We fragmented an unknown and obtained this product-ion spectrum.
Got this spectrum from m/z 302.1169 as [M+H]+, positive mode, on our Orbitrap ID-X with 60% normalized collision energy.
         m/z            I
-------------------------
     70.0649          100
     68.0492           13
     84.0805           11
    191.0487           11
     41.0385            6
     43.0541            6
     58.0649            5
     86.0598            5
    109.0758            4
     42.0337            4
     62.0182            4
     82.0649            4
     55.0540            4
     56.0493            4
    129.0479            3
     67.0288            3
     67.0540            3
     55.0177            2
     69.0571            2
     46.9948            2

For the [M+H]+ case the neutral comes to 302.1169 - 1.0073 = 301.1096 Da.
5 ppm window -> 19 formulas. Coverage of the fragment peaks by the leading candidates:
C12H19N3O4S 0.0 ppm, 100%
C10H13F2N7O2 -0.8 ppm, 96%
C11H17FN5O2P -2.5 ppm, 97%
C13H15N7S -4.5 ppm, 96%
Fragments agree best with C12H19N3O4S, which has 5 rings plus double bonds and a 0.0 ppm error.
Interpretation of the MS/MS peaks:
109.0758 C6H9N2+, loss of C6H11NO4S
86.0598 C4H8NO+, loss of C8H12N2O3S
84.0805 C5H10N+, loss of C7H10N2O4S
70.0649 C4H8N+, loss of C8H12N2O4S
68.0492 C4H6N+, loss of C8H14N2O4S
58.0649 C3H8N+, loss of C9H12N2O4S
43.0541 C3H7+, loss of C9H13N3O4S
42.0337 C2H4N+, loss of C10H16N2O4S
41.0385 C3H5+, loss of C9H15N3O4S
Substructure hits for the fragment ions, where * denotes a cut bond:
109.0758 *c1cnc(C(C)C)[nH]1
84.0805 *CCN(*)C1CC1
70.0649 *CN(*)C1CC1
68.0492 *CN(*)C1CC1
The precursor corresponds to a C12H19N3O4S species with structure CC(C)c1ncc(S(=O)(=O)N(CCC(=O)O)C2CC2)[nH]1.
